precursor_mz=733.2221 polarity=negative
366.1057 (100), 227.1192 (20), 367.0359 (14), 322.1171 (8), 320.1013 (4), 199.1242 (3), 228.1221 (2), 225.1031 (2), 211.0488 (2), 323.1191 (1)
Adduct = [2M-H]-
Formula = C17H16F3N3O3
Smiles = O=C(O)C1CCCCN1C(=O)c1cccc(-n2ccc(C(F)(F)F)n2)c1
Name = (2R)-1-{3-[3-(trifluoromethyl)-1H-pyrazol-1-yl]benzoyl}piperidine-2-carboxylic acid
Instrument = Bruker timsTOF Pro 2
Collision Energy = stepped 20/40/60 eV
Ccs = 255.3
